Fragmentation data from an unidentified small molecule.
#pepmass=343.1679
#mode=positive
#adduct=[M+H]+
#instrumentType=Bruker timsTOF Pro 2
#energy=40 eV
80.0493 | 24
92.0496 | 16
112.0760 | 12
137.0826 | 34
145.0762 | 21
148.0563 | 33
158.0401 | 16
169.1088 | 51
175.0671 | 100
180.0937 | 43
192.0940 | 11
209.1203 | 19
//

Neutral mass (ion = [M+H]+): 343.1679 - 1.0073 = 342.1606 Da.
Of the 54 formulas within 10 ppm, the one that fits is C17H19FN6O (+0.5 ppm, RDBE 11).
What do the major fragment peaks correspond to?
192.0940 C10H11FN3+, loss of C7H9N3O
175.0671 C10H8FN2+, loss of C7H12N4O
169.1088 C7H13N4O+, loss of C10H7FN2
158.0401 C10H5FN+, loss of C7H15N5O
145.0762 C9H9N2+, loss of C8H11FN4O
137.0826 C6H9N4+, loss of C11H11FN2O
112.0760 C6H10NO+, loss of C11H10FN5
92.0496 C6H6N+, loss of C11H14FN5O
80.0493 C5H6N+, loss of C12H14FN5O
Fragment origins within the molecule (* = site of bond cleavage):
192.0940 *N(*)Cc1c[nH]nc1-c1ccc(F)cc1
175.0671 *Cc1c[nH]nc1-c1ccc(F)cc1
169.1088 *N1CC(OC)C(c2c[nH]nn2)C1
145.0762 *c1ccc(-c2n[nH]cc2*)cc1
ID: COC1CN(Cc2c[nH]nc2-c2ccc(F)cc2)CC1c1c[nH]nn1  FORMULA: C17H19FN6O
